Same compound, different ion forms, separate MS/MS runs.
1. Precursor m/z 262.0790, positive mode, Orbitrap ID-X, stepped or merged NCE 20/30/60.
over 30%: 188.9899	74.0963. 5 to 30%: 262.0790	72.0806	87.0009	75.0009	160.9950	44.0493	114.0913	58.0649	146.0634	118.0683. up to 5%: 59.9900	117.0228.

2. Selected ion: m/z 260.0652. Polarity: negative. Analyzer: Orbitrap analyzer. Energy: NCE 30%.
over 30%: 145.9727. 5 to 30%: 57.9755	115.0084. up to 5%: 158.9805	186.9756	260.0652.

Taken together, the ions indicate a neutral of 261.0717 from 262.0790 as [M+H]+, 261.0725 from 260.0652 as [M-H]-.
Elemental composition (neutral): C8H15N5OS2. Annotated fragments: from the [M+H]+ precursor, 188.9899 C4H5N4OS2+; 160.9950 C3H5N4S2+; 74.0963 C4H12N+; 72.0806 C4H10N+; 44.0493 C2H6N+. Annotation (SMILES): CCN(CC)C(=O)CSc1n[nH]c(=S)n1N.
